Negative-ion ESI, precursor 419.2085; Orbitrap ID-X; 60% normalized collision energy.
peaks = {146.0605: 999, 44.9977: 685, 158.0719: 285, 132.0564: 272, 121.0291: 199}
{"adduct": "[M-H]-", "neutral_mass": "420.2161", "formula": "C24H28N4O3", "fragments": "158.0719 C9H8N3-, 146.0605 C9H8NO-, 132.0564 C7H6N3-", "smiles": "n1(CCOC)c(NC(=O)C2(C)CCCN(C(=O)c3ccccc3)C2)nc2ccccc21"}
